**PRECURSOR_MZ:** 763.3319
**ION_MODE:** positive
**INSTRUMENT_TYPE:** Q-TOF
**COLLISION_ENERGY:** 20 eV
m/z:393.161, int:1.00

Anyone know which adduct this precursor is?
[2M+Na]+
What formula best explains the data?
C18H24F2N2O4
